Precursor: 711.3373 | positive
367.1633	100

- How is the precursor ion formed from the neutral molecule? [2M+Na]+
- Assigned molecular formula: C19H24N2O4
- Can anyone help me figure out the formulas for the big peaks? 367.1633 C19H24N2NaO4+
- Inferred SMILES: COC(=O)c1cc(NC(=O)C2(C(=O)NC3CC3)CCC2)cc(C)c1C
- Which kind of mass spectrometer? Bruker timsTOF Pro 2
- Energy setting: stepped 20/40/60 eV
- CCS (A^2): 251.5
